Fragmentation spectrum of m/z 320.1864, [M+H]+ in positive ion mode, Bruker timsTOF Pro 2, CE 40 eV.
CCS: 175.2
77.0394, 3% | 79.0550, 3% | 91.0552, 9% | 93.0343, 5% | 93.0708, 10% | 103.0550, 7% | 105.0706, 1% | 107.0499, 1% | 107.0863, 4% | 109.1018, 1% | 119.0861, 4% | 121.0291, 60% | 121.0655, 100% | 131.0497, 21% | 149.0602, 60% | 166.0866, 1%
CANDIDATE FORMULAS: C18H25NO4 (+2.4 ppm), C16H30FNS2 (-3.9 ppm), C13H25F4NO3 (+6.5 ppm), C9H24F3N7S (+7.9 ppm), C15H29NO4S (-8.2 ppm); 19 CHNOPSFCl formulas within 10 ppm
FORMULA: C18H25NO4
FRAGMENTS: 149.0602 C9H9O2+; 121.0655 C8H9O+; 121.0291 C7H5O2+
SMILES: CCOc1ccccc1C(=O)NCC12CCCC(CO)(CO1)C2
